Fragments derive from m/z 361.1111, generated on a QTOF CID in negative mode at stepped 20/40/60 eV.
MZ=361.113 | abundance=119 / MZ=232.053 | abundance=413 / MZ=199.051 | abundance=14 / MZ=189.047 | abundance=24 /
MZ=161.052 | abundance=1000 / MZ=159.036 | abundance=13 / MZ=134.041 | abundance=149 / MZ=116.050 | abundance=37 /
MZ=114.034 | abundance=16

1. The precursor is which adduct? [M-H]-
2. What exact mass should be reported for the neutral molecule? 362.1179
3. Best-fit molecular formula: C20H15FN4O2
4. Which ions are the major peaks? 232.053 C11H7FN3O2-; 161.052 C9H6FN2-; 116.050 C8H6N-
5. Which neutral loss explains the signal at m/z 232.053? C9H7N
6. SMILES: N#Cc1ccc(CCNC(=O)C(=O)Nc2cnc3c(F)cccc3c2)cc1
